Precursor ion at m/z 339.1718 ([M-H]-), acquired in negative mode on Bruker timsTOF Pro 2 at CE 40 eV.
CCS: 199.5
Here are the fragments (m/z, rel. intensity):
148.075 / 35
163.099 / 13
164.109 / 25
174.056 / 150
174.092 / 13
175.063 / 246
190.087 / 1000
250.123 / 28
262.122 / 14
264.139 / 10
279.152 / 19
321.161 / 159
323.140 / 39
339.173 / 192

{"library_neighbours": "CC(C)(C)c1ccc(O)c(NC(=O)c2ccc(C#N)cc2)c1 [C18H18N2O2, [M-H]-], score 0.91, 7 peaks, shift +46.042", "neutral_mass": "340.1787", "formula": "C20H24N2O3", "fragments": "323.140 C19H19N2O3-; 321.161 C20H21N2O2-; 190.087 C11H12NO2-; 175.063 C10H9NO2-; 174.056 C10H8NO2-", "neutral_losses": "H2O (water) to 321.161", "smiles": "CC(=O)NCc1ccc(C(=O)Nc2cc(C(C)(C)C)ccc2O)cc1"}
